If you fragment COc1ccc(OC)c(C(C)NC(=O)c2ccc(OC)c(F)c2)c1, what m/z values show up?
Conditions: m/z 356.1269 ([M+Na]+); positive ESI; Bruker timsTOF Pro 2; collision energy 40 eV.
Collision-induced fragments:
W [≤ 5 %] at m/z 93.036; 150.104.
M [5–30 %] at m/z 133.066; 161.097; 237.103.
S [> 30 %] at m/z 121.029; 175.076.
CCS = 191.0
